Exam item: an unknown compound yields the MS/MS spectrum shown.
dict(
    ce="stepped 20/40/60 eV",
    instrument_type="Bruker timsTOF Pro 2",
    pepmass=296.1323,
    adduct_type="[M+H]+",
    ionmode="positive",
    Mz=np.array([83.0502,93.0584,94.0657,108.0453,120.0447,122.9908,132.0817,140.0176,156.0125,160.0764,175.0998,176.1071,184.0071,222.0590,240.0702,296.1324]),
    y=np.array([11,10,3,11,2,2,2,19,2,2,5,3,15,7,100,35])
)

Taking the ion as [M+H]+, the neutral mass is 296.1323 - 1.0073 = 295.1250 Da.
Elemental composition C15H21NO3S (+2.7 ppm, RDBE 6), picked from 20 formulas within 10 ppm.
Assigned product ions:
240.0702 C11H14NO3S+, loss of butene (C4H8)
222.0590 C11H12NO2S+, loss of C4H10O
184.0071 C7H6NO3S+, loss of C8H16
175.0998 C11H13NO+, loss of C4H9O2S
140.0176 C6H6NOS+, loss of C9H16O2
94.0657 C6H8N+, loss of C9H14O3S
93.0584 C6H7N+, loss of C9H15O3S
83.0502 C5H7O+, loss of C10H15NO2S
Substructure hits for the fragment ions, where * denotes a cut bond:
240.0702 *C(=O)Nc1ccc(S(=O)(=O)C(C)(C)C)cc1
184.0071 *C(=O)Nc1ccc(S(*)(=O)=O)cc1
175.0998 *c1ccc(NC(=O)C2CC2C)cc1
94.0657 *Nc1ccc(*)cc1
Structure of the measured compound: 2-methyl-N-[4-(2-methylpropane-2-sulfonyl)phenyl]cyclopropane-1-carboxamide, C15H21NO3S, C(=O)(Nc1ccc(S(=O)(=O)C(C)(C)C)cc1)C1CC1C.
